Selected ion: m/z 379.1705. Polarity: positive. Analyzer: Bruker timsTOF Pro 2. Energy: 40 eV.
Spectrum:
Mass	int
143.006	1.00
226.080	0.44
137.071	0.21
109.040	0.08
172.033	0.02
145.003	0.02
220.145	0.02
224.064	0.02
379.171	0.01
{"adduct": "[M+H]+", "neutral_mass": "378.1623", "candidate_formulas": "C19H24ClFN4O (+2.5 ppm), C19H32ClFS2 (+3.8 ppm), C17H18N10O (-8.7 ppm); 96 CHNOPSFCl formulas within 10 ppm", "formula": "C19H24ClFN4O", "smiles": "CCn1nc(C)cc1C(=O)NC1CCN(Cc2c(F)cccc2Cl)CC1", "name": "N-{1-[(2-chloro-6-fluorophenyl)methyl]piperidin-4-yl}-1-ethyl-3-methyl-1H-pyrazole-5-carboxamide"}
